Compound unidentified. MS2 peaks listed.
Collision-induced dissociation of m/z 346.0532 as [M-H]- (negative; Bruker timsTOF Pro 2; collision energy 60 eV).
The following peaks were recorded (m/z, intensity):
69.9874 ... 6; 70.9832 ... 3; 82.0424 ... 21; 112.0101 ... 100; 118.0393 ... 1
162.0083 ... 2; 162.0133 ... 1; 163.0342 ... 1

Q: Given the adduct [M-H]-, what is the neutral mass? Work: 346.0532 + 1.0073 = 347.0605 Da.
Of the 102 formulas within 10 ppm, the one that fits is C15H14ClN5OS (-0.8 ppm, RDBE 11).
My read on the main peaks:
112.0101 C4H4N2S-, loss of C11H9ClN3O
82.0424 C3H4N3-, loss of C12H9ClN2OS
Give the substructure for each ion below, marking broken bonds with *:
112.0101 *Nc1nc(C)c(*)s1
82.0424 *c1n[nH]nc1C
Output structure Cc1n[nH]nc1C(=O)Nc1nc(C)c(Cc2ccccc2Cl)s1, formula C15H14ClN5OS.
